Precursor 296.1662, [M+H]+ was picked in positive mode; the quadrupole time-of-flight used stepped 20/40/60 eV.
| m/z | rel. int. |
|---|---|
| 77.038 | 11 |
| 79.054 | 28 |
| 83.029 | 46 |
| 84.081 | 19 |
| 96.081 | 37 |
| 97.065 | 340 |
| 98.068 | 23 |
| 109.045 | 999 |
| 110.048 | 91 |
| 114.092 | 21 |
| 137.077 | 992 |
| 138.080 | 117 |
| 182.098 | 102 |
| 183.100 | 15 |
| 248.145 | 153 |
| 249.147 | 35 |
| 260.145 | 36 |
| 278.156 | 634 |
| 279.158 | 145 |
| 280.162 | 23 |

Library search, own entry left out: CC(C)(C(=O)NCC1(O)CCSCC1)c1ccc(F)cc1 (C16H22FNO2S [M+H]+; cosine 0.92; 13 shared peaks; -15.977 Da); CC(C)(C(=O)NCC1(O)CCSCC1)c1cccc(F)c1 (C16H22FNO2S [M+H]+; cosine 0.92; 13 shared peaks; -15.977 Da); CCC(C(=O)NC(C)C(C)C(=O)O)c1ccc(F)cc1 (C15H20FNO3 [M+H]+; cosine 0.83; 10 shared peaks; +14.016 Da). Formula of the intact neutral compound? C16H22FNO3. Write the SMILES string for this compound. CC(C)(C(=O)NCC1(O)CCOCC1)c1cccc(F)c1. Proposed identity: 2-(3-fluorophenyl)-N-[(4-hydroxyoxan-4-yl)methyl]-2-methylpropanamide.
